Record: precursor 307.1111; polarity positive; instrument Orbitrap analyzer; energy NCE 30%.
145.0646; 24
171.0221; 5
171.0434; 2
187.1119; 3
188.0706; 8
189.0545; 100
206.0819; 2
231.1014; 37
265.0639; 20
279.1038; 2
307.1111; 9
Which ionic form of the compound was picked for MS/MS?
[M+H]+
Possible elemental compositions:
C15H18N2O3S (0.0 ppm), C14H20ClFO4 (+1.3 ppm), C15H15F5O (-1.6 ppm), C11H22F3O2PS (+2.6 ppm), C10H18F4N2O2S (+4.3 ppm); 26 CHNOPSFCl formulas within 5 ppm
Which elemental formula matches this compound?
C15H18N2O3S
Determine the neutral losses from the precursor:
C3H6 (propene) to 265.0639
Suggested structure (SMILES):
O1c2ccccc2C2NC(=S)NC1(C)C2C(=O)OC(C)C
